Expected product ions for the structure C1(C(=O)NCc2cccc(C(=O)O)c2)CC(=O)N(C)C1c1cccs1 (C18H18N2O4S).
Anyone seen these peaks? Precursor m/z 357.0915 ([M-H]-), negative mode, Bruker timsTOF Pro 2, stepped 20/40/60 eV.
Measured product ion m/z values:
357.090 999 C18H17N2O4S-
180.049 259 C9H10NOS-
313.100 234
146.059 155
164.019 134 C8H6NOS-
123.028 93 C7H7S-
188.071 55 C11H10NO2-
CCS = 187.8
